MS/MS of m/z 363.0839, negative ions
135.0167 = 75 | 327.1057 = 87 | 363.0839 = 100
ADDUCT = [M+Cl]-
FORMULA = C14H15F3N4O2
FRAGMENTS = 327.1057 C14H14F3N4O2-, 135.0167 C4H2F3N2-
SMILES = N(C(=O)NCCn1ccc(C(F)(F)F)n1)c1cccc(OC)c1
INSTRUMENT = Orbitrap ID-X
COLLISION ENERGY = NCE 20%
